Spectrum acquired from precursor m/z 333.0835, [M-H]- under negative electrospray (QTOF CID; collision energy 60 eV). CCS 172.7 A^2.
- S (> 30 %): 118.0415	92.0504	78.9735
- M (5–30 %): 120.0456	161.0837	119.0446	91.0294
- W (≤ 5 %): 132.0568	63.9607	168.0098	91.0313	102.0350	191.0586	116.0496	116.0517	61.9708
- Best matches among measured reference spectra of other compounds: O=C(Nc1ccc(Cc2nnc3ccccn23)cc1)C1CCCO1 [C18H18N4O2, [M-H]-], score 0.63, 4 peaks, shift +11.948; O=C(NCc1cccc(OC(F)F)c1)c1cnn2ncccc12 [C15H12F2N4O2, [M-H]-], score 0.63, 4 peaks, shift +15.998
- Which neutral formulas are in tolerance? C11H18ClF3N2O4 (+0.2 ppm), C15H15FN4O2S (+2.4 ppm), C12H11FN8O3 (-9.1 ppm), C14H14F4N2O3 (-9.8 ppm); 92 CHNOPSFCl formulas within 10 ppm
- Identify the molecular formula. C15H15FN4O2S
- Can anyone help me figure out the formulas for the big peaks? 118.0415 C6H4N3-; 92.0504 C6H6N-; 78.9735 HNO2S-
- Assign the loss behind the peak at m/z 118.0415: C9H10FNO2S
- Exam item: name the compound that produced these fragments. N-{2-[(3-cyanopyridin-2-yl)amino]ethyl}-1-(2-fluorophenyl)methanesulfonamide
- Connectivity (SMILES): N#Cc1cccnc1NCCNS(=O)(=O)Cc1ccccc1F
